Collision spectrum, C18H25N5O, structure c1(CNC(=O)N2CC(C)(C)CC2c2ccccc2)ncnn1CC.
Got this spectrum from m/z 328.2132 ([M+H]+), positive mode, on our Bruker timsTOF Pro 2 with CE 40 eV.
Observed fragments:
major: 91.0548 110.0718 117.0703 153.0775 159.1173 | moderate: 82.0407 127.0981 131.0861 145.1016 174.1282 176.1439 202.1231
